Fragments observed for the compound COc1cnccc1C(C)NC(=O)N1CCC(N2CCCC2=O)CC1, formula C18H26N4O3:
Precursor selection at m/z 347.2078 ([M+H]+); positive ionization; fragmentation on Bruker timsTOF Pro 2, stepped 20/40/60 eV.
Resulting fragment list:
strong (>30%): 136.076 [C8H10NO+] 195.114 [C10H15N2O2+] 347.208 [C18H27N4O3+]
medium (5-30%): 84.082 [C5H10N+] 86.061 [C4H8NO+] 106.066 [C7H8N+] 120.045 [C7H6NO+] 124.077 [C7H10NO+] 152.108 [C9H14NO+] 164.059 [C8H8N2O2+] 167.083 [C8H11N2O2+] 169.135 [C9H17N2O+] 179.083 [C9H11N2O2+]
weak (<5%): 95.038 96.082 [C6H10N+] 212.140 [C10H18N3O2+]
